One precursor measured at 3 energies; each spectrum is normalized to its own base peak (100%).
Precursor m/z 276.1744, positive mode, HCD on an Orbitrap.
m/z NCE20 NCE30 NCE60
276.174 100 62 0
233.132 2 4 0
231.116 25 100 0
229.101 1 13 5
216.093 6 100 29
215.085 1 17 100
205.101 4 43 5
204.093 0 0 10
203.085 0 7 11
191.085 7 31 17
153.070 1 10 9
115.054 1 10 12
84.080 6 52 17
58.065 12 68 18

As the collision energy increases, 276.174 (C20H22N+) gives way to 215.085 (C17H11+) as the dominant ion.
1. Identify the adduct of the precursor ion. [M+H]+
2. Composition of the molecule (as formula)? C20H21N
3. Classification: Dibenzocycloheptenes
4. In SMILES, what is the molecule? CN(C)CCC=C1c2ccccc2C=Cc2ccccc21
5. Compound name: cyclobenzaprine
